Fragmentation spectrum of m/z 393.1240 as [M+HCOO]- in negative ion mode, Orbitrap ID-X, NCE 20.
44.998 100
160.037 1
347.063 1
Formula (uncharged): C16H20N4O3S
SMILES: CN(C)S(=O)(=O)c1ccc(C(=O)N2CC(Cn3ccnc3)C2)cc1
Which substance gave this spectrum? 4-{3-[(1H-imidazol-1-yl)methyl]azetidine-1-carbonyl}-N,N-dimethylbenzene-1-sulfonamide
